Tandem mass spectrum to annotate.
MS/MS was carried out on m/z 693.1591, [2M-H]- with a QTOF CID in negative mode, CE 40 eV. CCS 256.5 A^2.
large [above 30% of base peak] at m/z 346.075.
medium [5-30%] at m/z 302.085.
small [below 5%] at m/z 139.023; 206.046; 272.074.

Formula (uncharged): C17H17NO5S. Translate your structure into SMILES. COCc1cc(NC(=O)c2cc3c(s2)CCOC3)cc(C(=O)O)c1.
